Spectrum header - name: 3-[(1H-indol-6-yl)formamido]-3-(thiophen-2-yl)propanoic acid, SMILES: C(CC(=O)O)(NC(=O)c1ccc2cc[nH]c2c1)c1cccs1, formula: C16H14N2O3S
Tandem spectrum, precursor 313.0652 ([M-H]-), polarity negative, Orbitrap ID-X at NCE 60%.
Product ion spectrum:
m/z | Abund | annotation
:--- | :--- | :---
41.998 | 1000 | CNO-
116.050 | 102 | C8H6N-
141.045 | 21 | C9H5N2-
159.056 | 54 | C9H7N2O-
